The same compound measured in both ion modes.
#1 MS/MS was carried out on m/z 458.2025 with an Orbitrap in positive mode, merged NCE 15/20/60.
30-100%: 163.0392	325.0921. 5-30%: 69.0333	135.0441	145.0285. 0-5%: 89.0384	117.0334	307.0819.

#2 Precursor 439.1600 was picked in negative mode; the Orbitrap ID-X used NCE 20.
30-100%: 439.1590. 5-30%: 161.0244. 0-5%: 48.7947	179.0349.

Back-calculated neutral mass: 440.1687 from 458.2025 as [M+NH4]+; 440.1673 from 439.1600 as [M-H]-.
FORMULA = C21H28O10
FRAGMENTS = from the [M+NH4]+ precursor, 325.0921 C15H17O8+; 163.0392 C9H7O3+; 145.0285 C9H5O2+; 135.0441 C8H7O2+; 69.0333 C4H5O+
CLASS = Cinnamic acids and derivatives / Hydroxycinnamic acids and derivatives
NP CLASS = Shikimates and Phenylpropanoids / Phenylpropanoids (C6-C3) / Cinnamic acids and derivatives
NAME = Grandidentoside
SMILES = C(=Cc1ccc(O)c(O)c1)C(=O)OC1C(OC2CCCCC2O)OC(CO)C(O)C1O
